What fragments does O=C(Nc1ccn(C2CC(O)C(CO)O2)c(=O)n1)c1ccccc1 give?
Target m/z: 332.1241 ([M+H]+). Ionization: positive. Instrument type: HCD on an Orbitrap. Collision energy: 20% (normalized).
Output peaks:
>30%: 216.0767
5-30%: 105.0333
